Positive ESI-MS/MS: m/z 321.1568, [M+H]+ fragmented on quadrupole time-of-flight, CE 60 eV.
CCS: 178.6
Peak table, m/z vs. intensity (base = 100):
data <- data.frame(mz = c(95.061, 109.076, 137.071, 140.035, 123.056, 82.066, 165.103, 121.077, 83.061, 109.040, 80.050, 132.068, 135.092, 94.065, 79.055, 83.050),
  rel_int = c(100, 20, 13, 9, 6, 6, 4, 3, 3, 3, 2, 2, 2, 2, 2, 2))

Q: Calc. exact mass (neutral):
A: 320.1485
Q: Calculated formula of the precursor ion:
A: C15H21N4O4+
Q: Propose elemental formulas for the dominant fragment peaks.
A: 165.103 C9H13N2O+; 140.035 C6H6NO3+; 137.071 C7H9N2O+; 123.056 C6H7N2O+; 121.077 C7H9N2+; 109.076 C6H9N2+; 95.061 C5H7N2+; 82.066 C5H8N+
Q: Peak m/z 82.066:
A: C5H8N+
Q: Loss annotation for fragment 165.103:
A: C6H8N2O3
Q: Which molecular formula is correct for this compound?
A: C15H20N4O4
Q: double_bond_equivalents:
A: 8
Q: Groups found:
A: amide; methoxy; pyrazole
Q: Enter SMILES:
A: COCc1cc(C(=O)NC2CCCOC2c2cnn(C)c2)no1
Q: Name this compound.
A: 5-(methoxymethyl)-N-[(2R,3S)-2-(1-methyl-1H-pyrazol-4-yl)oxan-3-yl]-1,2-oxazole-3-carboxamide
